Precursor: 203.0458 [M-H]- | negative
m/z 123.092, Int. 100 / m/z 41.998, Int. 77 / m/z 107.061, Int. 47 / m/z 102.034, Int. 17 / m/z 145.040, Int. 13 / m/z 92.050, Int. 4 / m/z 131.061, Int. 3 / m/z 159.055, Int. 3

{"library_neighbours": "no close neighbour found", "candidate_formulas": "C6H12F3O2P (+1.8 ppm), C10H8N2O3 (-2.0 ppm), C5H8F4N2O2 (+4.3 ppm); 6 CHNOPSFCl formulas within 5 ppm", "formula": "C10H8N2O3", "fragments": "145.040 C8H5N2O-; 131.061 C8H7N2-; 41.998 CNO-", "diagnostic_ions": "41.998 = cyanate", "class": "Diazanaphthalenes", "smiles": "O=C(O)Cn1cnc2ccccc2c1=O", "instrument": "Orbitrap ID-X", "collision_energy": "60% (normalized)"}
